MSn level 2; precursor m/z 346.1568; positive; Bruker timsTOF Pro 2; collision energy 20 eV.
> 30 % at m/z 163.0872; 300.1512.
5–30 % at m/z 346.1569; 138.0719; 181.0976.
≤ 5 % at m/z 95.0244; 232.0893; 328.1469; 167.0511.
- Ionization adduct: [M+H]+
- What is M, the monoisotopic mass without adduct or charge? 345.1489
- Give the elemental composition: C18H20FN3O3
- Precursor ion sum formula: C18H21FN3O3+
- Major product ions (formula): 300.1512 C17H19FN3O+; 138.0719 C8H9FN+; 95.0244 C4H3N2O+
- Losses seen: CH2O2 (formic acid (or H2O + CO)) to 300.1512
- In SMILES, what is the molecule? O=C(NC(Cc1ccc(F)cc1)C(=O)O)c1ccn(C2CCCC2)n1
- Which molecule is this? 2-[(1-cyclopentyl-1H-pyrazol-3-yl)formamido]-3-(4-fluorophenyl)propanoic acid
